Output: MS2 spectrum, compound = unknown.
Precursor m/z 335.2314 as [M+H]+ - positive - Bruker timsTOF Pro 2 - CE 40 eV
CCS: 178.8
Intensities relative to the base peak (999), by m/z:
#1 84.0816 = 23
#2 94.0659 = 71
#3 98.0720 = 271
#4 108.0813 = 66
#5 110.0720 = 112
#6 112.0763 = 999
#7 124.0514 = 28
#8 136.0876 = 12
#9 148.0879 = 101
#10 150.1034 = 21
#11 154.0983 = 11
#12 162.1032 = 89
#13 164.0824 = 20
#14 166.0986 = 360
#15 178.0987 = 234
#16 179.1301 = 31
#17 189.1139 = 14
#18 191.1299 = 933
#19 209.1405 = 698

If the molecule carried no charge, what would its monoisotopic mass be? 334.2230
Elemental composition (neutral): C15H26N8O
Q: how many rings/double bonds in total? 7
What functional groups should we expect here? alcohol; tertiary amine; piperidine
Compound: 1-[(1-tert-butyl-1H-1,2,3,4-tetrazol-5-yl)methyl]-3-[(4-methyl-4H-1,2,4-triazol-3-yl)methyl]piperidin-3-ol
Structure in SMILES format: Cn1cnnc1CC1(O)CCCN(Cc2nnnn2C(C)(C)C)C1
